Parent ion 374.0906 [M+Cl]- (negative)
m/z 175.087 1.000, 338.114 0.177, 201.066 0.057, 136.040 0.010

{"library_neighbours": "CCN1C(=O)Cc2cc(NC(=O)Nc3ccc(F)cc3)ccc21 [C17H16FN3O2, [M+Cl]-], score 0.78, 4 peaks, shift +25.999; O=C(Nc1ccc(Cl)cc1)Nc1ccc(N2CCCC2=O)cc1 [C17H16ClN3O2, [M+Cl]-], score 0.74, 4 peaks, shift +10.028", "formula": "C18H17N3O4", "fragments": "338.114 C18H16N3O4-", "neutral_losses": "ClH (hydrogen chloride) to 338.114", "smiles": "CNC(=O)C1Cc2ccccc2N1C(=O)Nc1ccc2c(c1)OCO2", "instrument": "Orbitrap ID-X", "collision_energy": "NCE 20"}
